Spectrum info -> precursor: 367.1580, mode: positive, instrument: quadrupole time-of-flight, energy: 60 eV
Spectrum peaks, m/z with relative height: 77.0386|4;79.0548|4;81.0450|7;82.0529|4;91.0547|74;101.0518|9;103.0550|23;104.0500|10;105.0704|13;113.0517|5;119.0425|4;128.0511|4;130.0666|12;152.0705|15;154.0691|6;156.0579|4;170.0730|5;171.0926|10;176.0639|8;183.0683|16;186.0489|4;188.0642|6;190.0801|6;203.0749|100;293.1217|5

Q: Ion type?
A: [M+H]+
Q: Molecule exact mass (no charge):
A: 366.1503
Q: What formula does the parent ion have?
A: C17H21F2N4O3+
Q: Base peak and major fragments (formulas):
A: 203.0749 C7H9F2N4O+; 190.0801 C7H10F2N3O+; 188.0642 C7H8F2N3O+; 176.0639 C6H8F2N3O+; 170.0730 C7H9FN3O+; 105.0704 C8H9+; 104.0500 C7H6N+; 91.0547 C7H7+
Q: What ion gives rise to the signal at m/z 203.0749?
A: C7H9F2N4O+
Q: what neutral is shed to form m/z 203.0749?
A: C10H12O2
Q: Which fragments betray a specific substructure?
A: 91.0547 = benzyl/tropylium; 77.0386 = phenyl
Q: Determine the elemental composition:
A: C17H20F2N4O3
Q: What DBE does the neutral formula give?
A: 9
Q: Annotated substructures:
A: amide, benzene ring
Q: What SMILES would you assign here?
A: CCOC(C(=O)N1CCn2c(nn(CC(F)F)c2=O)C1)c1ccccc1
